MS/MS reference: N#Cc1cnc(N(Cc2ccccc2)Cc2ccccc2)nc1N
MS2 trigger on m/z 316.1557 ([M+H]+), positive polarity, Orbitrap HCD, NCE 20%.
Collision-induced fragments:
(316.1554; 100) C19H18N5+; (91.0537; 73) C7H7+; (270.1130; 20); (288.1235; 10); (238.1084; 5) C13H12N5+; (148.0612; 3) C6H6N5+; (224.0929; 3) C12H10N5+; (181.1006; 2) C14H13+
